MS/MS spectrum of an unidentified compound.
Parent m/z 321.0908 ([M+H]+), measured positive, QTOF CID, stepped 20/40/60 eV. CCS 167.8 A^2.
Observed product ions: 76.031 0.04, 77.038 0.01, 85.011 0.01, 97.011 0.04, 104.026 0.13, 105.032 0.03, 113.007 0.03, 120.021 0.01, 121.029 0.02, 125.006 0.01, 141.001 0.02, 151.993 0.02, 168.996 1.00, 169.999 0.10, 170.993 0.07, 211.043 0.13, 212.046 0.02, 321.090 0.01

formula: C15H16N2O4S
name: N-(2-hydroxypyridin-3-yl)-2-(propane-2-sulfonyl)benzamide
smiles: CC(C)S(=O)(=O)c1ccccc1C(=O)Nc1cccnc1O
